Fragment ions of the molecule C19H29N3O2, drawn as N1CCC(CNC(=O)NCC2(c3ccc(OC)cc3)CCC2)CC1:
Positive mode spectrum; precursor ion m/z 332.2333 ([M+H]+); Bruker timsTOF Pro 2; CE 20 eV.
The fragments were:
98.097[3], 115.123[2], 121.064[2], 141.103[100], 175.112[61], 185.129[2], 192.139[59], 332.233[16]
CCS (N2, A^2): 178.9
